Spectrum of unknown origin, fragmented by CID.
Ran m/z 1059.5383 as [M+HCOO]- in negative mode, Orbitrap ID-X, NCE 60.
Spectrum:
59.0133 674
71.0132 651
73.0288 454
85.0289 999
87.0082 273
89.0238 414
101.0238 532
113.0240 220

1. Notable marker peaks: 113.0240 = hexuronic-acid or hexose ring fragment, 59.0133 = acetate or sugar cross-ring ion
2. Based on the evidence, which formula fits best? C51H82O20
3. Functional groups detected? alcohol, glycoside, steroid-type tetracycle
4. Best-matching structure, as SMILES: CC1CCC2(OC1)OC1CC3C4CC=C5CC(OC6OC(CO)C(OC7OC(C)C(OC8OC(C)C(O)C(O)C8O)C(O)C7O)C(O)C6OC6OC(C)C(O)C(O)C6O)CCC5(C)C4CCC3(C)C1C2C
5. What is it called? Formosanin C
6. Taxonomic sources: Paris polyphylla, Trachycarpus wagnerianus, Trachycarpus fortunei and 2 more
